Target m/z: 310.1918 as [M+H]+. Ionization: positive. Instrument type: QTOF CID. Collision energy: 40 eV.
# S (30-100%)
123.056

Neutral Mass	309.1841
Candidate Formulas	C19H23N3O (+1.3 ppm), C11H27N5O3S (+3.4 ppm), C18H28ClNO (-4.6 ppm); 16 CHNOPSFCl formulas within 10 ppm
Formula	C19H23N3O
Fragments	123.056 C6H7N2O+
Rdbe	10
Smiles	Cc1cccc(C2=CCN(C(=O)c3cnn(C)c3C)CC2)c1C
Name	1-(1,5-dimethyl-1H-pyrazole-4-carbonyl)-4-(2,3-dimethylphenyl)-1,2,3,6-tetrahydropyridine
